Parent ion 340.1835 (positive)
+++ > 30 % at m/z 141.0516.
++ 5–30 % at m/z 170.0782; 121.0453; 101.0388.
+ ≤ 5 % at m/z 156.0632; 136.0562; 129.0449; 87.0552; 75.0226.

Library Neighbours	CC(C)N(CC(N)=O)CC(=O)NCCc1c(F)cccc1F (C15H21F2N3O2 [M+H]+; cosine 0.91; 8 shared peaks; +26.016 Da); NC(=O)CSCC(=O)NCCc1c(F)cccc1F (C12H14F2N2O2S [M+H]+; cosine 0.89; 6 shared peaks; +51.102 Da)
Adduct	[M+H]+
Formula	C17H23F2N3O2
Precursor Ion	C17H24F2N3O2+
Groups	amide, tertiary amine, benzene ring, aryl fluoride
Smiles	NC(=O)CN(CC(=O)NCCc1c(F)cccc1F)C1CCCC1
Instrument	Bruker timsTOF Pro 2
Collision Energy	60 eV
Ccs	178.6
